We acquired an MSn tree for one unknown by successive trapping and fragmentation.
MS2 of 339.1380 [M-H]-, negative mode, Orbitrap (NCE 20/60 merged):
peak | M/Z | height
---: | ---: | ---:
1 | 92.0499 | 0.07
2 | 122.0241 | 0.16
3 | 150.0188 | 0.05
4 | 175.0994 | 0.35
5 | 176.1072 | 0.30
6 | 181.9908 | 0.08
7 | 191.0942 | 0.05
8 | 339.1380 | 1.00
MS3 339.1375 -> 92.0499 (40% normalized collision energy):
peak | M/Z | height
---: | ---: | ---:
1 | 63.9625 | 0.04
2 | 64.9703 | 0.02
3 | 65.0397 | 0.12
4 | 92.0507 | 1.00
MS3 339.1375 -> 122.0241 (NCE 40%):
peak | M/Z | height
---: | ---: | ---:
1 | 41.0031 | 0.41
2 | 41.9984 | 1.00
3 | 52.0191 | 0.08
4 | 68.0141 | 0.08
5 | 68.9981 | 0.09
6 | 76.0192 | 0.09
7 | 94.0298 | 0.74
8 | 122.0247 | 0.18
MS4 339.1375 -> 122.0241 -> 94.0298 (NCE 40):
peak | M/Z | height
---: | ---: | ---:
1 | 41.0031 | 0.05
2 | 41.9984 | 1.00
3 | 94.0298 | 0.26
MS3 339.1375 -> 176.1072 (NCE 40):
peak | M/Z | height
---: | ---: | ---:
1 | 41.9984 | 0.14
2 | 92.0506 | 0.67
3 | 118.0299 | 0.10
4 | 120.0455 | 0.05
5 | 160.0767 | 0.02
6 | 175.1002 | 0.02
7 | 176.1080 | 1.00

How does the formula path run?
C16H23N2O4S- -(C10H17NO4S)-> C6H6N-
C16H23N2O4S- -(C5H9NO3S)-> C11H14NO-
{"formula": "C16H24N2O4S", "smiles": "CC(C)(C)C(=O)Nc1ccc(S(=O)(=O)NCC2CCCO2)cc1"}
